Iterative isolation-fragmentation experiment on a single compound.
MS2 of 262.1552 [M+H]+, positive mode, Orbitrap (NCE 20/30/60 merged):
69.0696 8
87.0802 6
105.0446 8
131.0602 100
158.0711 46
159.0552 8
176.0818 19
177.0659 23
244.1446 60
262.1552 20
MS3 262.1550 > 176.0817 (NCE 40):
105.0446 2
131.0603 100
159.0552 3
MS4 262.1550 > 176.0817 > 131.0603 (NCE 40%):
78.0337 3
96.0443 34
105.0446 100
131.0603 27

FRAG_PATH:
C14H20N3O2+ -(C5H10O)-> C9H10N3O+ -(CH3NO)-> C8H7N2+
Give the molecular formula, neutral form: C14H19N3O2. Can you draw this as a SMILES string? CC(O)C(C)(C)NC(=O)Cc1cn2ccccc2n1.
